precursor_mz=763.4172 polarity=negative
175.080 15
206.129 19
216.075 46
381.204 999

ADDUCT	[2M-H]-
NEUTRAL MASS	382.2117
FORMULA	C20H26N6O2
FRAGMENTS	381.204 C20H25N6O2-
SMILES	c1(CCC(=O)N2CCCC(c3cnn(C)c3)C2)c(C)nc2cc(O)nn2c1C
INSTRUMENT	Bruker timsTOF Pro 2
COLLISION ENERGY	20/40/60 eV combined
CCS	271.1
